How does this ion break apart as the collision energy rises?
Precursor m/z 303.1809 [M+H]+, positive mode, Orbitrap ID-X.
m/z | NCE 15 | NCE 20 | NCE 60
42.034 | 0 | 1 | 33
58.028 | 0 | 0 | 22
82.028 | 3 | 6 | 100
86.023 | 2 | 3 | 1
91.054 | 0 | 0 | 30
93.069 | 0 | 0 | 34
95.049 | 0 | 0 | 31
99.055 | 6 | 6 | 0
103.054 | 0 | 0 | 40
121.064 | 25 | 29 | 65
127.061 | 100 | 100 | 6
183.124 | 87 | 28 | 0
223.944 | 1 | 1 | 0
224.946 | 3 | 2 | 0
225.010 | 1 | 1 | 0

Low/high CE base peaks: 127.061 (C4H7N4O+) / 82.028 (C4H4NO+).
Fragments: 183.124 C8H15N4O+; 127.061 C4H7N4O+; 121.064 C8H9O+; 103.054 C8H7+; 95.049 C6H7O+; 93.069 C7H9+; 91.054 C7H7+; 82.028 C4H4NO+
Formula: C16H22N4O2
Smiles: CC(c1cccc(O)c1)N(C)C(=O)c1cn(C(C)(C)C)nn1
